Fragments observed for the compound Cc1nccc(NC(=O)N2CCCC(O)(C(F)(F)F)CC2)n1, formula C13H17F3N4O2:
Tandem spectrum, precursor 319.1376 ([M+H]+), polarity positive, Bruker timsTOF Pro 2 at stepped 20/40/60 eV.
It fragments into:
95.0248	4
109.0452	6
110.0717	11	C5H8N3+
111.0555	8	C5H7N2O+
127.0356	3
129.0514	6	C7H7F2+
136.0509	100	C6H6N3O+
149.0577	3	C7H8F3+
166.0842	6	C7H11F3N+
184.0948	28	C7H13F3NO+
210.0742	4	C8H11F3NO2+
319.1382	61	C13H18F3N4O2+
